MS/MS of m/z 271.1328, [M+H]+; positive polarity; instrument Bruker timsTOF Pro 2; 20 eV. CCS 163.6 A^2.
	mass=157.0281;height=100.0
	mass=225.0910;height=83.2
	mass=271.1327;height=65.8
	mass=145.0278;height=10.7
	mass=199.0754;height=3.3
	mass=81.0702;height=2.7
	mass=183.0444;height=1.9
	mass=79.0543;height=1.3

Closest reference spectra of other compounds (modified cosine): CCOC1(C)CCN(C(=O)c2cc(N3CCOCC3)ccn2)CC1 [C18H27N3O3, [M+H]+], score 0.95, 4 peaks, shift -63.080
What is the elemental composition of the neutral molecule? C12H19ClN4O
What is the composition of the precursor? C12H20ClN4O+
Ring/double-bond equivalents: 5
Candidate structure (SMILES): CCOC1CC(CCNc2ncnc(N)c2Cl)C1
